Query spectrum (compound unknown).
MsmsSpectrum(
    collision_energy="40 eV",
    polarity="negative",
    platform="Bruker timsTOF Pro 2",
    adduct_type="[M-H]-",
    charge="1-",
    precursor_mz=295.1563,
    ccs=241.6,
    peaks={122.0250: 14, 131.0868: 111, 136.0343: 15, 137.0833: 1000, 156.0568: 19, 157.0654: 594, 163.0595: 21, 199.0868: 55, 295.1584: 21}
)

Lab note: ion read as [M-H]-, so M = 295.1563 + 1.0073 = 296.1636 Da.
Candidate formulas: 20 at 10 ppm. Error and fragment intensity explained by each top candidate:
C17H20N4O -0.5 ppm, 98%
C12H20F4N4 +3.9 ppm, 91%
C14H21FN4O2 -4.3 ppm, 95%
C10H17FN10 +4.8 ppm, 98%
C15H25N2O2P -6.0 ppm, 95%
NOTE: C17H20N4O and C10H17FN10 tie on coverage -> reporting C17H20N4O (-0.5 ppm, RDBE 10)
Sub-formulas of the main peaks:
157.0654 C11H9O-, loss of C6H10N4
137.0833 C6H9N4-, loss of C11H10O
131.0868 C10H11-, loss of C7H8N4O
Fragment-to-structure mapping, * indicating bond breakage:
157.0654 *C(=O)Cc1ccc2c(c1)CCC2
137.0833 *Nc1nnc2n1CCCC2
131.0868 *Cc1ccc2c(c1)CCC2
Answer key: 2-(2,3-dihydro-1H-inden-5-yl)-N-{5H,6H,7H,8H-[1,2,4]triazolo[4,3-a]pyridin-3-yl}acetamide (C17H20N4O); SMILES O=C(Cc1ccc2c(c1)CCC2)Nc1nnc2n1CCCC2
